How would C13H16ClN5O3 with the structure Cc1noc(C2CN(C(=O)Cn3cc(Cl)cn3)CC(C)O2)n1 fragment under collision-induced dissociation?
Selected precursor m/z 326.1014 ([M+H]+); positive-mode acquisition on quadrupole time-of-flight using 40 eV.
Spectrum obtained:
196.1085|25 [C9H14N3O2+]
143.0374|66
143.0010|26 [C5H4ClN2O+]
127.0510|32 [C5H7N2O2+]
115.0062|999 [C4H4ClN2+]
112.0762|95 [C6H10NO+]
100.0762|71 [C5H10NO+]
87.9955|43
84.0813|21 [C5H10N+]
79.0297|29 [C4H3N2+]
